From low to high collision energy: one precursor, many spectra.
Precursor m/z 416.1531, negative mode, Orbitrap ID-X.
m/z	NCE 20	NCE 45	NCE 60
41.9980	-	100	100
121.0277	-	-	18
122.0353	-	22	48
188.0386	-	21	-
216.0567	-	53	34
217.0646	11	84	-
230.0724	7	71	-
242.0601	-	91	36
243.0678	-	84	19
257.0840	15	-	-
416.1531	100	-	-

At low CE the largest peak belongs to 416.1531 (C23H19FN5O2-); by high CE, 41.9980 (CNO-) is largest.
Adduct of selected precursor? [M-H]-. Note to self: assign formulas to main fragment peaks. 257.0840 C13H10FN4O-; 41.9980 CNO-. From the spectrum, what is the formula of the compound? C23H20FN5O2. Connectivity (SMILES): Cc1nc(-c2noc(-c3ccc(F)cc3)n2)cn1CC(=O)Nc1ccc2c(c1)CCC2.
